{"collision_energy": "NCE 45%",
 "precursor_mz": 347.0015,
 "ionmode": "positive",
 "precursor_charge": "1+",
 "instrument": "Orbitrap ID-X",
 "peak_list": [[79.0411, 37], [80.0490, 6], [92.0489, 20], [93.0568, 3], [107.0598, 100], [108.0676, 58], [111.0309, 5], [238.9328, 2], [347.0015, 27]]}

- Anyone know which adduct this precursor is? [M+H]+
- Formula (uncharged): C13H12Cl2N2O3S
- Structure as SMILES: COc1c(S(=O)(=O)NCc2cccnc2)ccc(Cl)c1Cl
